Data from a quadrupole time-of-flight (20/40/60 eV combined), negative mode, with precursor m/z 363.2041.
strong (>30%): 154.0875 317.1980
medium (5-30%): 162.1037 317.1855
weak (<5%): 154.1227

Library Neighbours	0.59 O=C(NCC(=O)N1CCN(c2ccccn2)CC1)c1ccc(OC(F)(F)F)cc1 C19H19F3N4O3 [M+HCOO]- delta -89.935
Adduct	[M+HCOO]-
Formula	C17H26N4O2
Fragments	317.1980 C17H25N4O2-; 162.1037 C9H12N3-; 154.0875 C8H12NO2-
Neutral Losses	CH2O2 (formic acid from the adduct) to 317.1980
Name	3-[(1-hydroxycyclohexyl)methyl]-1-[2-(pyrrolidin-1-yl)pyridin-3-yl]urea
Smiles	O=C(NCC1(O)CCCCC1)Nc1cccnc1N1CCCC1
